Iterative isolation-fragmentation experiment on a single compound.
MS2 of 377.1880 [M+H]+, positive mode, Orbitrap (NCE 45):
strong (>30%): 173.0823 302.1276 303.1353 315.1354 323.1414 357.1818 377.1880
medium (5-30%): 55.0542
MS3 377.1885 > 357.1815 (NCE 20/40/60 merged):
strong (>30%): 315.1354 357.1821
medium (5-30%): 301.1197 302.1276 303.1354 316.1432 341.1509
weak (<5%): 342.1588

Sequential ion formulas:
C21H22FN6+ -(FH)-> C21H21N6+
Formula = C21H21FN6
Smiles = C1CC1Cn1cnc2c(C)c(F)c(Nc3ccc(-c4cn(C)cn4)cn3)cc21
